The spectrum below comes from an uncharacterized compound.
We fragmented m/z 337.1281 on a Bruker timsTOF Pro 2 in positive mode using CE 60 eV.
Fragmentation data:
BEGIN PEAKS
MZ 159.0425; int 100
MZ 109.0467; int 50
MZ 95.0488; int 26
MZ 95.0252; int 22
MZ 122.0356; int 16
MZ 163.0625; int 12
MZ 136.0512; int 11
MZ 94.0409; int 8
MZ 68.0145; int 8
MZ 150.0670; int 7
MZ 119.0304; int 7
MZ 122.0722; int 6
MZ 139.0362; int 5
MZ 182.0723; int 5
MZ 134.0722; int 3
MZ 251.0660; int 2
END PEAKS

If [M+H]+ is correct, the neutral compound is 337.1281 - 1.0073 = 336.1208 Da.
formula_candidates=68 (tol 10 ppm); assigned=C16H15F3N4O; error=+3.1 ppm; rdbe=10
Peak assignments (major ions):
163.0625 C7H7N4O+, loss of C9H9F3
159.0425 C8H6F3+, loss of C8H10N4O
136.0512 C6H6N3O+, loss of C10H10F3N
122.0356 C5H4N3O+, loss of C11H12F3N
Our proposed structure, Nc1ncncc1C(=O)N(Cc1ccc(C(F)(F)F)cc1)C1CC1, matches the formula C16H15F3N4O.
